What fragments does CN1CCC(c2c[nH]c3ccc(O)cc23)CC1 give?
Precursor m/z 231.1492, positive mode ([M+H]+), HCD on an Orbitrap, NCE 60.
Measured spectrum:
122.0600/0.14
98.0963/0.91
96.0806/0.13
70.0650/0.87
69.0697/0.07
55.0541/1.00
44.0494/0.37
42.0338/0.13
